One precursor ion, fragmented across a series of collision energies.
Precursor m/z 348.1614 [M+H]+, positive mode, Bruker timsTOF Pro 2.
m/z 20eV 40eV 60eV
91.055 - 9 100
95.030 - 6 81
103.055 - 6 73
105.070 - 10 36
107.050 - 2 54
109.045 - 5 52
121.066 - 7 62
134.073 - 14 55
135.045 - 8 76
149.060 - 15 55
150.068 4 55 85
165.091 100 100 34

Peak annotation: 165.091 C10H13O2+; 149.060 C9H9O2+; 135.045 C8H7O2+; 134.073 C9H10O+; 109.045 C7H6F+; 105.070 C8H9+; 95.030 C6H4F+. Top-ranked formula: C19H22FNO4. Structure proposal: C(C)(Oc1ccc(F)cc1)C(=O)NCCc1ccc(OC)c(OC)c1.
